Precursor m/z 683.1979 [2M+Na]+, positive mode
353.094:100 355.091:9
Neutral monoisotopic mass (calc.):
330.1038
Molecular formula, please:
C17H18N2O3S
Which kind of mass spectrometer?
Bruker timsTOF Pro 2
Which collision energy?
20 eV
Collision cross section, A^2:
252.5
